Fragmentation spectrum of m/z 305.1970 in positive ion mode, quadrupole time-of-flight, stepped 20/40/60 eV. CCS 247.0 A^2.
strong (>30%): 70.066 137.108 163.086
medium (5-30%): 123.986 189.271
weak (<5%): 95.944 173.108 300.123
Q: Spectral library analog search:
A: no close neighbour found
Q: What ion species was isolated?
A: [M+H]+
Q: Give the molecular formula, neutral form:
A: C16H24N4O2
Q: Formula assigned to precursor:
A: C16H25N4O2+
Q: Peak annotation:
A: 163.086 C9H11N2O+, 137.108 C8H13N2+, 70.066 C4H8N+
Q: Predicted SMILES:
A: CCC(=O)N1CCC(NC(=O)Nc2c(C)cc(C)nc2C)C1
